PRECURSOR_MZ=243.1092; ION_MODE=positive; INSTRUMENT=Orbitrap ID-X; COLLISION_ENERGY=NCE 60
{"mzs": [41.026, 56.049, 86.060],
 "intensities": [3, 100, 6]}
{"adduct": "[M]+", "formula": "C9H15N4O4+", "fragments": "86.060 C4H8NO+, 56.049 C3H6N+", "class": "Oxazinanes / Morpholines", "groups": "carbamate, morpholine", "name": "molsidomine", "smiles": "CCOC(=O)Nc1c[n+](N2CCOCC2)no1"}
